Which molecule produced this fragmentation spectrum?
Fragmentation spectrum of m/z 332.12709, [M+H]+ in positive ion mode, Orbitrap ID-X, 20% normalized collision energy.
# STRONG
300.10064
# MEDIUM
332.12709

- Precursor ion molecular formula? C16H19ClN5O+
- What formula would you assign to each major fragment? 300.10064 C15H15ClN5+
- Empirical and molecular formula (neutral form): C16H18ClN5O
- Connectivity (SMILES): COC(C)(CNc1ncnc2c1cnn2C)c1cccc(Cl)c1
